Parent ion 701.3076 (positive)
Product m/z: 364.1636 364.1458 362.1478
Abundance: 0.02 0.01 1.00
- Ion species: [2M+Na]+
- Assigned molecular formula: C19H21N3O3
- Formula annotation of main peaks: 362.1478 C19H21N3NaO3+
- Which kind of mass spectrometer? Bruker timsTOF Pro 2
- Energy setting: 40 eV
- CCS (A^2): 257.0
